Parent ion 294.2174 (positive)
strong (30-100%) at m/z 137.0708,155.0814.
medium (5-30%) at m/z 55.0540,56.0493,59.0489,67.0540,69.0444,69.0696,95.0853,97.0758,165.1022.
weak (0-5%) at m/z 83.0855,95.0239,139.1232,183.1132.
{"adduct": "[M+H]+", "formula": "C16H27N3O2", "fragments": "137.0708 C7H9N2O+; 97.0758 C5H9N2+; 95.0853 C7H11+; 69.0696 C5H9+; 55.0540 C4H7+", "smiles": "CCn1nc(C(C)C)cc1C(=O)NC1CCOC(C)(C)C1", "instrument": "Orbitrap ID-X", "collision_energy": "NCE 60"}
